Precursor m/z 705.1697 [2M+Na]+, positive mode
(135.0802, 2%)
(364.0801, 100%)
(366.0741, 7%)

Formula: C16H17F2NO3S
Smiles: C(C)Oc1ccc(CN(C)S(=O)(=O)c2c(F)cccc2F)cc1
Instrument: Bruker timsTOF Pro 2
Collision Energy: 40 eV
Ccs: 243.6
